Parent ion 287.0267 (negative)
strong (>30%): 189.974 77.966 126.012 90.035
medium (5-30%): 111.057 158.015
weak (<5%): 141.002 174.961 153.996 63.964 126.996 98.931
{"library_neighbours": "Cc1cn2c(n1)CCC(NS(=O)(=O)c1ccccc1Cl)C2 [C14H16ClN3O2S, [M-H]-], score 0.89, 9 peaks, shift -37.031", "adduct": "[M-H]-", "neutral_mass": "288.0335", "formula": "C11H13ClN2O3S", "precursor_ion": "C11H12ClN2O3S-", "fragments": "189.974 C6H5ClNO2S-, 111.057 C5H7N2O-, 77.966 NO2S-", "smiles": "CN1CC(NS(=O)(=O)c2ccccc2Cl)CC1=O", "name": "2-chloro-N-(1-methyl-5-oxopyrrolidin-3-yl)benzene-1-sulfonamide", "instrument": "Bruker timsTOF Pro 2", "collision_energy": "40 eV", "ccs": "160.8"}
